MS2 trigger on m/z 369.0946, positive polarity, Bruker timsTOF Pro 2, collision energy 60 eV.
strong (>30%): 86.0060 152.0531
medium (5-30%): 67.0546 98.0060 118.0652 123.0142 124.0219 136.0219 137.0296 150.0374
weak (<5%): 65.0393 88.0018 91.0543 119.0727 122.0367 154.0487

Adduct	[M+H]+
Formula	C16H20N2O4S2
Name	3,5-dimethoxy-N-[1-(1,3-thiazol-2-yl)cyclopentyl]benzene-1-sulfonamide
Smiles	COc1cc(OC)cc(S(=O)(=O)NC2(c3nccs3)CCCC2)c1
